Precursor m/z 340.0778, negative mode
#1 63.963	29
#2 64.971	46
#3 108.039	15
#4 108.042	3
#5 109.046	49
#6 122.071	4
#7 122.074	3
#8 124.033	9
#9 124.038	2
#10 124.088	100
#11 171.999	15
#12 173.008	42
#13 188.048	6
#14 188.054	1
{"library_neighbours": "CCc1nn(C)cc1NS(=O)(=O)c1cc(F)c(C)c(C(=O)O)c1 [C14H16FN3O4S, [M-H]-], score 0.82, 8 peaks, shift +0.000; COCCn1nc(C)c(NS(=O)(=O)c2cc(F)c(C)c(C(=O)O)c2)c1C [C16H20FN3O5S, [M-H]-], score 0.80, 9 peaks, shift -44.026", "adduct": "[M-H]-", "formula": "C14H16FN3O4S", "fragments": "173.008 C7H6FO2S-; 124.088 C6H10N3-; 109.046 C7H6F-; 64.971 HO2S-; 63.963 O2S-", "smiles": "CCN(c1cnn(C)c1)S(=O)(=O)c1cc(F)c(C)c(C(=O)O)c1", "name": "5-[ethyl(1-methyl-1H-pyrazol-4-yl)sulfamoyl]-3-fluoro-2-methylbenzoic acid", "instrument": "Bruker timsTOF Pro 2", "collision_energy": "40 eV", "ccs": "170.8"}
